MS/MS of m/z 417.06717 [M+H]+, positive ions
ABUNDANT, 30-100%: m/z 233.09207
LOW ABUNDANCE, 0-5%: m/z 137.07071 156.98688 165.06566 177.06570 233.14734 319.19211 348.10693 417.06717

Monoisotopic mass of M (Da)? 416.0598. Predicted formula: C20H17ClN2O4S. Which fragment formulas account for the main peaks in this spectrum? 233.09207 C12H13N2O3+. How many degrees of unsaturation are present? 13. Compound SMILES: COc1ccc(NC(=O)c2ccco2)cc1NC(=O)CSc1ccc(Cl)cc1. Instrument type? Orbitrap ID-X. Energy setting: 20% (normalized).
